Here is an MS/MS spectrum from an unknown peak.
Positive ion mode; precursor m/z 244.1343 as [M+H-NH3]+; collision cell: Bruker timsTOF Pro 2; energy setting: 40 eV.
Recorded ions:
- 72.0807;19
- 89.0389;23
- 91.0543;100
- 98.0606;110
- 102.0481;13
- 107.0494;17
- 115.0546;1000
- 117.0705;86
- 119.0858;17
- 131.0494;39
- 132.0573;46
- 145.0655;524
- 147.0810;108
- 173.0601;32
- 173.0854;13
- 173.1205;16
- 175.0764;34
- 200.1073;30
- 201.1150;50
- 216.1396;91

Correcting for [M+H-NH3]+, the parent compound comes out at 244.1343 + 16.0193 = 260.1536 Da.
With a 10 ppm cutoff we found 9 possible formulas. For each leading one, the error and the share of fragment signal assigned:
C12H21FN2O3 -0.2 ppm, 16%
C15H20N2O2 +4.2 ppm, 99%
C10H21ClN6 +7.5 ppm, 42%
C10H18F2N6 -9.7 ppm, 11%
m/z 216.1396 fits C15H20N2O2 (as C14H18NO+) and rules out C10H21ClN6.
C15H20N2O2 was retained as the molecular formula: +4.2 ppm, RDBE 7, best fragment agreement.
Going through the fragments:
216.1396 C14H18NO+, loss of carbon monoxide (CO)
147.0810 C10H11O+, loss of C5H7NO
145.0655 C10H9O+, loss of C5H9NO
117.0705 C9H9+, loss of C6H9NO2
115.0546 C9H7+, loss of C6H11NO2
98.0606 C5H8NO+, loss of C10H10O
91.0543 C7H7+, loss of C8H11NO2; benzyl/tropylium
Fragment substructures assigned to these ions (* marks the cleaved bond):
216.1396 *c1cccc2c1CCC2(*)C(=O)N1CCCC1
147.0810 *C1(*)CCc2c(OC)cccc21
145.0655 *C1(*)CCc2c(OC)cccc21
98.0606 *C(=O)N1CCCC1
Structure: COc1cccc2c1CCC2(N)C(=O)N1CCCC1 (C15H20N2O2).
